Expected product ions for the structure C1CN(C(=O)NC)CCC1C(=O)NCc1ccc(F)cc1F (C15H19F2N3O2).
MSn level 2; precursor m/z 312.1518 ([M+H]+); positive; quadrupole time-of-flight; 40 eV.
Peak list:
(67.0543,2%)
(84.0808,32%)
(94.0651,6%)
(110.0604,3%)
(112.0761,49%)
(127.0358,100%)
(238.1037,8%)
